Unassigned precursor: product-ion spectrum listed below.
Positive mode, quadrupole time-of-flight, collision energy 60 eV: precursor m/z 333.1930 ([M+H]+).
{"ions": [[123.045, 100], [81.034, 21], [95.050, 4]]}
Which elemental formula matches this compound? C17H24N4O3
What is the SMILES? Cc1cc(C(=O)N2CCCCC2c2nnc(CN(C)C)o2)c(C)o1
Compound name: ({5-[1-(2,5-dimethylfuran-3-carbonyl)piperidin-2-yl]-1,3,4-oxadiazol-2-yl}methyl)dimethylamine
